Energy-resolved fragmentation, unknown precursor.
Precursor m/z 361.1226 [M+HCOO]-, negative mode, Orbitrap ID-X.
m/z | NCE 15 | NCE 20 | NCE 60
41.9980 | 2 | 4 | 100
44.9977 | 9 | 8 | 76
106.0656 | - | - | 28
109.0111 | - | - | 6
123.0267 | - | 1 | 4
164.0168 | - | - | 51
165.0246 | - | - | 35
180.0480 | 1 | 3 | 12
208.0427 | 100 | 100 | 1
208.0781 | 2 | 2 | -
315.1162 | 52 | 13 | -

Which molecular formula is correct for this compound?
C17H20N2O2S
SMILES:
CSc1ccc(C(O)CNC(=O)Nc2ccccc2C)cc1
